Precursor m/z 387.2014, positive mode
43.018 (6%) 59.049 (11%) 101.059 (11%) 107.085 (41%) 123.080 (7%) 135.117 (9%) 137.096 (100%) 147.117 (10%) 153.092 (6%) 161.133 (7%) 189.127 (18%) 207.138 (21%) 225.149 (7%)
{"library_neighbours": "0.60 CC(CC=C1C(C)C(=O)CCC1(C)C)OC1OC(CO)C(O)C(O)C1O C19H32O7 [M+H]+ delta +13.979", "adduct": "[M+H]+", "candidate_formulas": "C19H30O8 (+0.1 ppm), C14H27N8O3P (-0.6 ppm), C19H34Cl2F2O (-3.5 ppm); 38 CHNOPSFCl formulas within 5 ppm", "formula": "C19H30O8", "class": "Fatty acyl glycosides", "np_class": "Terpenoids > Apocarotenoids", "smiles": "CC1=CC(=O)CC(C)(C)C1C=CC(CO)OC1OC(CO)C(O)C(O)C1O", "reported_from": "Opuntia ficus-indica", "instrument": "Orbitrap ID-X", "collision_energy": "NCE 20%"}
